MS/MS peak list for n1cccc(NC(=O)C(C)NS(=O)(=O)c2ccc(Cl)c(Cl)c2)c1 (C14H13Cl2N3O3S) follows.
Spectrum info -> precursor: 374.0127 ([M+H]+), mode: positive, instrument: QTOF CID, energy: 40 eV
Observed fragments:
94.0530	3	C5H6N2+
94.0658	8
95.0608	53	C5H7N2+
121.0403	43	C6H5N2O+
121.0765	97	C7H9N2+
144.9611	54	C6H3Cl2+
172.9675	24
192.9283	3	C6H3Cl2OS+
208.9228	100	C6H3Cl2O2S+
251.9652	20	C8H8Cl2NO2S+
374.0128	7	C14H14Cl2N3O3S+
